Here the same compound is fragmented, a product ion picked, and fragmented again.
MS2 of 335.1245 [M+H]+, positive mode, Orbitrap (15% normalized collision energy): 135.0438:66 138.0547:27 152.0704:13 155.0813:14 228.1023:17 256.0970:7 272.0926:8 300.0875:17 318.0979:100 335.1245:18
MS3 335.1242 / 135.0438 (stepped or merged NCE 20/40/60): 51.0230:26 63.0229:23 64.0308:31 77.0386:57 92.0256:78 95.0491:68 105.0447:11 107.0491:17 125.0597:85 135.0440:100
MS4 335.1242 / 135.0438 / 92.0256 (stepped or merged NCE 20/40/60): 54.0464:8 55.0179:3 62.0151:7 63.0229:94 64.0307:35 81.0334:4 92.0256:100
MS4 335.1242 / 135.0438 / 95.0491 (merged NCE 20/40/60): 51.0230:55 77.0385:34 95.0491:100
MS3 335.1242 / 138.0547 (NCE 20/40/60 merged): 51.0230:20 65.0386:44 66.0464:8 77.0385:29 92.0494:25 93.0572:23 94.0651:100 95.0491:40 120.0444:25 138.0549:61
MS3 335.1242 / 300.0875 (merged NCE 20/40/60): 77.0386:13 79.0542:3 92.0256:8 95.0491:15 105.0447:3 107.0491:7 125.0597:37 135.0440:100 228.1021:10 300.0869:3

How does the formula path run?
C16H19N2O6+, minus C8H12N2O4 gives C8H7O2+, minus C2H3O gives C6H4O+
C16H19N2O6+, minus C8H12N2O4 gives C8H7O2+, minus C2O gives C6H7O+
C16H19N2O6+, minus C9H11NO4 gives C7H8NO2+
C16H19N2O6+, minus H5NO gives C16H14NO5+
FORMULA	C16H18N2O6
CLASS	Amino acids, peptides, and analogues
SMILES	COc1cccc(C(=O)NC2CC(N)(C(=O)O)C3C(C(=O)O)C23)c1
